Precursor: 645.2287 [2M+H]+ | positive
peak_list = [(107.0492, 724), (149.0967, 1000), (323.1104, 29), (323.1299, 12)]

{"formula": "C14H18N4O3S", "fragments": "149.0967 C10H13O+; 107.0492 C7H7O+", "groups": "amide, thioether, benzene ring", "smiles": "CC(C)Oc1ccc(CNC(=O)CSc2n[nH]c(=O)[nH]2)cc1", "instrument": "Bruker timsTOF Pro 2", "collision_energy": "40 eV", "ccs": "248.4"}
